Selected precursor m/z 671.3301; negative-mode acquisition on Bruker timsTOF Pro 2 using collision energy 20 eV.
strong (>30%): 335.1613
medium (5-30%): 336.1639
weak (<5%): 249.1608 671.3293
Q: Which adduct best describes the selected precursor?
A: [2M-H]-
Q: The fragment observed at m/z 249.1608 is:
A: C14H21N2O2-
Q: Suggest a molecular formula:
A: C17H24N2O5
Q: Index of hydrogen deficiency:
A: 7
Q: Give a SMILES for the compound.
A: c1(C(=O)O)cc(C2CCN(C(=O)CCC3CCCCO3)CC2)no1
